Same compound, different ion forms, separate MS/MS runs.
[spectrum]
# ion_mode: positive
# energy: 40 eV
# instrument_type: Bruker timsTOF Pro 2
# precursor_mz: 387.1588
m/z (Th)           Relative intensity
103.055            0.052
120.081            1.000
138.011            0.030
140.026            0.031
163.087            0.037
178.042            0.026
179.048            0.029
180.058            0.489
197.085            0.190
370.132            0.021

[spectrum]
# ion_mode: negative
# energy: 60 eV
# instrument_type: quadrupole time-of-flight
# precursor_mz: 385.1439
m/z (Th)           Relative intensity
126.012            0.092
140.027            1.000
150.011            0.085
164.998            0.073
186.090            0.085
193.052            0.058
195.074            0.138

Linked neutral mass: 386.1515 from 387.1588 as [M+H]+; 386.1512 from 385.1439 as [M-H]-
FORMULA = C20H23ClN4O2
FRAGMENTS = from the [M+H]+ precursor, 197.085 C10H14ClN2+, 180.058 C10H11ClN+, 163.087 C9H11N2O+, 120.081 C8H10N+, 103.055 C8H7+
SMILES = NC(=O)NC(Cc1ccccc1)C(=O)NC1CCN(c2ccc(Cl)cc2)C1
